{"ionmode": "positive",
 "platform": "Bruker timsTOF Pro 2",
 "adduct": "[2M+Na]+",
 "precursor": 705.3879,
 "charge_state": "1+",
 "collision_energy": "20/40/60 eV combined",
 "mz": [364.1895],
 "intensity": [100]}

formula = C21H27NO3
